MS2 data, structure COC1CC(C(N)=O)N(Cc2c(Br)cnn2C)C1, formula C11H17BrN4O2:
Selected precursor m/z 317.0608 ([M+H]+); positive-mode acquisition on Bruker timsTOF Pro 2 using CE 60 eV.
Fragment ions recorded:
ms2 <- data.frame(mz = c(93.0456, 94.0532, 104.9341, 118.9496, 119.9451, 131.9449, 132.9524, 145.9608, 172.9715),
  int = c(12, 4, 4, 3, 2, 6, 3, 3, 100),
  ann = c("C5H5N2+", "C5H6N2+", NA, NA, NA, NA, NA, NA, "C5H6BrN2+"))
Ion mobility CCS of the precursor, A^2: 158.2
